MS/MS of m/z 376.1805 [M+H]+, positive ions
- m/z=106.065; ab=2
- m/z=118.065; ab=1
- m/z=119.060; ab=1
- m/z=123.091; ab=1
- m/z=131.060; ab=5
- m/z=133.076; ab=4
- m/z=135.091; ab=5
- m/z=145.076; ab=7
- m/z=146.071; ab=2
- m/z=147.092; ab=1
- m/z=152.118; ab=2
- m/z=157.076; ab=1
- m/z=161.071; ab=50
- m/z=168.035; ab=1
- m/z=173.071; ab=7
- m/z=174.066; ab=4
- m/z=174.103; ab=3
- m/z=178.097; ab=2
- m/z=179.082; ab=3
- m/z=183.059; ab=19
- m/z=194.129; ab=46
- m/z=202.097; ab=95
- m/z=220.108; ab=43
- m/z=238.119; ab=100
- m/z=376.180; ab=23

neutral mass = 375.1729
candidate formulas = C19H31Cl2NO2 (+0.1 ppm), C18H22F5N3 (-0.4 ppm), C18H25N5O2S (+0.9 ppm), C13H26ClN9S (+3.2 ppm), C13H25F4N5OS (+4.3 ppm); 34 CHNOPSFCl formulas within 5 ppm
formula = C18H25N5O2S
smiles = CC(=O)NCC1CCn2ncc(C(=O)Nc3ncc(C(C)(C)C)s3)c2C1
instrument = Orbitrap ID-X
collision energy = stepped or merged NCE 20/30/60
